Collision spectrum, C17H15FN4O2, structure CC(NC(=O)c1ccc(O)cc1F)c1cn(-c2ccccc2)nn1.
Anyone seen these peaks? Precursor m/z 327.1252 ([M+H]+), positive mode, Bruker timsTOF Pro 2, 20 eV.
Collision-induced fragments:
104.050	10
139.020	4
144.082	100
156.046	6
162.092	10
172.088	4
327.126	9
Ion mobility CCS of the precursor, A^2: 177.2
